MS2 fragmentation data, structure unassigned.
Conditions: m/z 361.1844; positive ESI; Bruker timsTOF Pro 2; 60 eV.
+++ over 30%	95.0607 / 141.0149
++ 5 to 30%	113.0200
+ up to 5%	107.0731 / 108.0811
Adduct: [M+H]+
Fragments: 141.0149 C7H3F2O+; 113.0200 C6H3F2+; 95.0607 C5H7N2+
Formula: C19H22F2N4O
Groups: amide; secondary amine; benzene ring; piperidine; imidazole; aryl fluoride
Smiles: C(c1nccn1C)N(C(=O)c1ccc(F)cc1F)C1CC12CCNCC2
Name: N-{6-azaspiro[2.5]octan-1-yl}-2,4-difluoro-N-[(1-methyl-1H-imidazol-2-yl)methyl]benzamide
